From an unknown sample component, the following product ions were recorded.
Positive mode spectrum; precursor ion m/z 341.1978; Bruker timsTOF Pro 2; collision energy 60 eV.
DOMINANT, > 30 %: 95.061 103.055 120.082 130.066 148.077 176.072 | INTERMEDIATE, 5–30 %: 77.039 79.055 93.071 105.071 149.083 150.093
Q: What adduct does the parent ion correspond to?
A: [M+H]+
Q: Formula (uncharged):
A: C19H24N4O2
Q: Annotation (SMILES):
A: Cn1cc(C2CCCN(C(=O)c3cc(=O)[nH]c4c3CCCC4)C2)cn1
